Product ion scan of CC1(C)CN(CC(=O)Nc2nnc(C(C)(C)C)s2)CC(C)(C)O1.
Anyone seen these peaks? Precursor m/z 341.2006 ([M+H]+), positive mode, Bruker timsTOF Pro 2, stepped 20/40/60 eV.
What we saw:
84.0814 11 C5H10N+
98.0969 6 C6H12N+
126.1281 21 C8H16N+
156.1390 93 C9H18NO+
158.0751 39 C6H12N3S+
184.1338 5 C10H18NO2+
269.1434 32 C12H21N4OS+
341.2023 100 C16H29N4O2S+
Ion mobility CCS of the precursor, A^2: 190.6
